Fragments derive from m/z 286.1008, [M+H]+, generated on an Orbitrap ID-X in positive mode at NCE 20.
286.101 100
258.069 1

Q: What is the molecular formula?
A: C15H15N3OS
Q: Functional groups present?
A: aniline nitrogen, benzene ring, thiophene, pyrimidine
Q: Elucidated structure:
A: CCOc1ccc(Nc2ncnc3sc(C)cc23)cc1
